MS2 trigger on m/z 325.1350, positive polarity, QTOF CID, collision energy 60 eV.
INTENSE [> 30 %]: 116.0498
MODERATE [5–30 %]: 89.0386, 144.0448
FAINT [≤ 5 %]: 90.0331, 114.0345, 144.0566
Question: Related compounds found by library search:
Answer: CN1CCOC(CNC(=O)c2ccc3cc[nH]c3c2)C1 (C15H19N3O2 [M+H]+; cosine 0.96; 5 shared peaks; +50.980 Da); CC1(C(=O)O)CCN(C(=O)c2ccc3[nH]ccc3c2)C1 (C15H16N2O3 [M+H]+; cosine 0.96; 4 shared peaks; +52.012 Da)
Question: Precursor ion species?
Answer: [M+H]+
Question: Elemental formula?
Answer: C19H17FN2O2
Question: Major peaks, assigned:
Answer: 144.0566 C10H8O+; 144.0448 C9H6NO+; 116.0498 C8H6N+; 89.0386 C7H5+
Question: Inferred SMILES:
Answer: N#CCc1cccc(C(=O)N2CC(O)CC2c2cccc(F)c2)c1
Question: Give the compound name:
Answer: 2-{3-[2-(3-fluorophenyl)-4-hydroxypyrrolidine-1-carbonyl]phenyl}acetonitrile
